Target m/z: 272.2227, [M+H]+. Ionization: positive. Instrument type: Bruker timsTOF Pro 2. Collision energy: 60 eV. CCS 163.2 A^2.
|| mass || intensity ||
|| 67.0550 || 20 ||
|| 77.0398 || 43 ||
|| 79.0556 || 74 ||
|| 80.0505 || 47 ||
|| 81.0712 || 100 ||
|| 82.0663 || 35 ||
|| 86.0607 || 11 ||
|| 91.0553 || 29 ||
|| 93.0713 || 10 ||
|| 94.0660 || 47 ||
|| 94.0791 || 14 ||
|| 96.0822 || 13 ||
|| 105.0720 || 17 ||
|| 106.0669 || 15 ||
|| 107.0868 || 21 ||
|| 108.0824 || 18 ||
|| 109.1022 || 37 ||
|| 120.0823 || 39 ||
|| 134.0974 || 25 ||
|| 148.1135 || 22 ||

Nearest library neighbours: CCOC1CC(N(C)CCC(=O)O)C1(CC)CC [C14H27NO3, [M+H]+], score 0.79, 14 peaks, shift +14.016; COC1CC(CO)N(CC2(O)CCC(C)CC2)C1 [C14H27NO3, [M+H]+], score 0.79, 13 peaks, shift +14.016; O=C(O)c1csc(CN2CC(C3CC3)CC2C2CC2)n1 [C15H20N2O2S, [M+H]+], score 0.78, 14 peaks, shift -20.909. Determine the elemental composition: C15H29NO3. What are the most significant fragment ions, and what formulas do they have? 94.0660 C6H8N+, 81.0712 C6H9+, 80.0505 C5H6N+, 79.0556 C6H7+, 77.0398 C6H5+. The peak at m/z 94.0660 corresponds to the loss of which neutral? C9H22O3. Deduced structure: COCC1CC(OC)CN1CC1(O)CCC(C)CC1.
